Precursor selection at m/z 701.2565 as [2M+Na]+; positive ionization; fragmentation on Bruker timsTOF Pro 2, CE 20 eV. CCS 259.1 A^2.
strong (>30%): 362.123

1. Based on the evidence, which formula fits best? C17H17N5O3
